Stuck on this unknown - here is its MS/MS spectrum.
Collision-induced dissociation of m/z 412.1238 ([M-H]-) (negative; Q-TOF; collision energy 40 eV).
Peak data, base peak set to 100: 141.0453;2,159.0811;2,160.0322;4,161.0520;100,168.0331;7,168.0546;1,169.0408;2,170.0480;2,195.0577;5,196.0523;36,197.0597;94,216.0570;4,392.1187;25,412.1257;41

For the [M-H]- case the neutral comes to 412.1238 + 1.0073 = 413.1311 Da.
Mass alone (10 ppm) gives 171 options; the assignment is C22H21ClFN3O2, error +1.1 ppm, RDBE 13.
Identify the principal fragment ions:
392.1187 C22H19ClN3O2-, loss of hydrogen fluoride (FH)
197.0597 C13H9O2-, loss of C9H11ClFN3
161.0520 C9H6FN2-, loss of C13H14ClNO2
The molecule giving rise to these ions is c1(-c2ccccc2F)n[nH]cc1C(=O)NCC1(c2ccc(Cl)cc2)CCOCC1 (C22H21ClFN3O2).
